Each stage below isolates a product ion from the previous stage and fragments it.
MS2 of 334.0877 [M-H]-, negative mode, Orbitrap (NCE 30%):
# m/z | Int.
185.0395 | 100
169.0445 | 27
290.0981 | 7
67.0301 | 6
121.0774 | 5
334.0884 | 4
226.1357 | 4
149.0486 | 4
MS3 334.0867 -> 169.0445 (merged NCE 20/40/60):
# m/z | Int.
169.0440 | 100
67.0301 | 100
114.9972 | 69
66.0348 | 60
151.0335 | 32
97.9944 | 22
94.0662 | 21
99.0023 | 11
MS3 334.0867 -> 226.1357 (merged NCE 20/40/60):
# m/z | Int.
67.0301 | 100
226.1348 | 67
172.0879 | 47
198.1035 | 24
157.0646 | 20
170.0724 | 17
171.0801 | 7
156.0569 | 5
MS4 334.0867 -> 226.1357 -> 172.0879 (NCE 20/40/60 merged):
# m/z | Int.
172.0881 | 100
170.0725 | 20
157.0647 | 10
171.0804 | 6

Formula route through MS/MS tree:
C15H16N3O4S- -(C8H7NO3)-> C7H9N2OS-
Elemental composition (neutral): C15H17N3O4S
Structural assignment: CN(c1ccc(C(=O)O)cc1)S(=O)(=O)c1ccnn1C1CCC1
